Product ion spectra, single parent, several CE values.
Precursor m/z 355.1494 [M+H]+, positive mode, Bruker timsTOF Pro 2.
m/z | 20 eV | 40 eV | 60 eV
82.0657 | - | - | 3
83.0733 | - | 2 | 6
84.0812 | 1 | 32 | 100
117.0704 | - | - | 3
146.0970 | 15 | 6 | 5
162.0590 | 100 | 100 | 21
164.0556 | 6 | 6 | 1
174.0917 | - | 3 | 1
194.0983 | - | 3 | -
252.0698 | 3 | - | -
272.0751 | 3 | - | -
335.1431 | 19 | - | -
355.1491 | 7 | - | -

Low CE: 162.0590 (C6H12NO2S+) most intense. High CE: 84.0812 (C5H10N+) most intense.
- What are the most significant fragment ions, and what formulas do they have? 335.1431 C17H23N2O3S+, 162.0590 C6H12NO2S+, 146.0970 C10H12N+, 84.0812 C5H10N+
- Formula: C17H23FN2O3S
- Identify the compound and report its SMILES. CS(=O)(=O)N1CCCCC1C(=O)N1CCC(F)(c2ccccc2)C1
